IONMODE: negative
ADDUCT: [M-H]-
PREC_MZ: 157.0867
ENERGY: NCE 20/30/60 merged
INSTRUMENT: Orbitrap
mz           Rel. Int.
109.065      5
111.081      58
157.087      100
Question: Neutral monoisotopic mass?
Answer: 158.0943
Question: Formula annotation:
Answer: C8H14O3
Question: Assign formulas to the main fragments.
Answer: 111.081 C7H11O-, 109.065 C7H9O-
Question: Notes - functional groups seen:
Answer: carboxylic acid; alcohol
Question: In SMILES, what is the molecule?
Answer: C(O)(C(=O)O)C1CCCCC1
